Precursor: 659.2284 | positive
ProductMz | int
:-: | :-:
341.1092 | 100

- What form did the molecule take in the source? [2M+Na]+
- Empirical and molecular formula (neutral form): C14H17F3N2O3
- Determine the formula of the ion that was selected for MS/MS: C28H34F6N4NaO6+
- Instrument: Bruker timsTOF Pro 2
- Collision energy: 20 eV
- CCS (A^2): 242.9
